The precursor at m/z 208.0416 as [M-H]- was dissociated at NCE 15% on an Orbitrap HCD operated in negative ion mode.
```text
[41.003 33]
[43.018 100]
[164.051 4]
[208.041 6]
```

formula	C10H8FNO3
fragments	43.018 C2H3O-; 41.003 C2HO-
rdbe	7
smiles	c1cc(C2=NOC(C(=O)O)C2)ccc1F
